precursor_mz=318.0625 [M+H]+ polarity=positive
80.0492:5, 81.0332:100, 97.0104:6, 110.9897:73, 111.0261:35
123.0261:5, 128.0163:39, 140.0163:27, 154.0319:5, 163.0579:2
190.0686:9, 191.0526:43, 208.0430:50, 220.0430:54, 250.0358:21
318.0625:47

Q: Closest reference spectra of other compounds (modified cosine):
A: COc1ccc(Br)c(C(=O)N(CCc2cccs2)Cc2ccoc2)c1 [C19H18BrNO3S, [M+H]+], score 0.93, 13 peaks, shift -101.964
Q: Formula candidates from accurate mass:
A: C8H9ClFN9O2 (+0.1 ppm), C10H21Cl2N3S2 (-0.5 ppm), C14H9F2N5S (+1.7 ppm), C7H17FN5O2PS2 (+2.2 ppm), C16H15NO2S2 (+2.5 ppm); 31 CHNOPSFCl formulas within 5 ppm
Q: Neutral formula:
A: C16H15NO2S2
Q: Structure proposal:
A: O=C(c1cccs1)N(CCc1cccs1)Cc1ccoc1
Q: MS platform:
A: Orbitrap ID-X
Q: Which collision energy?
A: NCE 15%
